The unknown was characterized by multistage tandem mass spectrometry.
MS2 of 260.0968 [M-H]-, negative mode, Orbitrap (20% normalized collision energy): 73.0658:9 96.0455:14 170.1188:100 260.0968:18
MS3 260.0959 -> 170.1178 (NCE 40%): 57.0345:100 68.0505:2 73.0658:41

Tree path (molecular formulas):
C11H18NO4S- -(C2H2O2S)-> C9H16NO2-
{"formula": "C11H19NO4S", "smiles": "CC(C)(C)OC(=O)N1CSC(C)(C)C1C(=O)O", "name": "(R)-3-(tert-Butoxycarbonyl)-5,5-dimethylthiazolidine-4-carboxylic acid"}
